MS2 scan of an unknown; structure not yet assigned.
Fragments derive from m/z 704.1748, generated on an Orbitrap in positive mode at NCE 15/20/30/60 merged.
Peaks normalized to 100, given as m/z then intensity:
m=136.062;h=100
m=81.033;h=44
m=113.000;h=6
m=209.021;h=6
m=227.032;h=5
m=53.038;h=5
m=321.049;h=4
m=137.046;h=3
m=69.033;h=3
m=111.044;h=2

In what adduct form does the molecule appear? [M+H]+. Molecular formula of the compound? C25H34N7O13PS. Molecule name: Inarigivir soproxil. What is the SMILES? n1cnc2c(ncn2C2CC(O)C(COP(=O)(OC3C(CO)OC(n4ccc(=O)[nH]c4=O)C3OC)SCOC(=O)OC(C)C)O2)c1N.
